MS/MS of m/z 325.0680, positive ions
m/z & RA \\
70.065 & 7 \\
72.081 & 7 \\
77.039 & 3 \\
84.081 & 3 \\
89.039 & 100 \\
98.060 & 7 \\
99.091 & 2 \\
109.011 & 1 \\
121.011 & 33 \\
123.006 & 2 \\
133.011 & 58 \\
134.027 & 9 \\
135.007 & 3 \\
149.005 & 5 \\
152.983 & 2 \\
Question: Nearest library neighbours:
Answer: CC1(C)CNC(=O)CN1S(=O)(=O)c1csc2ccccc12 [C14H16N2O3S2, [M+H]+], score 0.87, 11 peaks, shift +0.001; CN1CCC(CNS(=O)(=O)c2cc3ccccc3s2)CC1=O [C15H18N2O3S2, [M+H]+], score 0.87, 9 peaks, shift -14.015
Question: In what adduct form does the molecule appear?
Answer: [M+H]+
Question: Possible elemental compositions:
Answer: C12H10F2N6OS (+0.7 ppm), C14H16N2O3S2 (+1.5 ppm), C13H13ClN4O4 (-5.6 ppm), C14H9ClN8 (-9.7 ppm); 92 CHNOPSFCl formulas within 10 ppm
Question: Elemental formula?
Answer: C14H16N2O3S2
Question: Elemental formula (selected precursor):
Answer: C14H17N2O3S2+
Question: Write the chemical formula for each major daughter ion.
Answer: 133.011 C8H5S+, 98.060 C5H8NO+, 84.081 C5H10N+, 72.081 C4H10N+, 70.065 C4H8N+
Question: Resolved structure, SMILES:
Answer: S(=O)(=O)(NCC(=O)N1CCCC1)c1cc2ccccc2s1
Question: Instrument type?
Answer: Bruker timsTOF Pro 2
Question: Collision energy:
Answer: 60 eV
Question: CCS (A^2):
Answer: 174.5
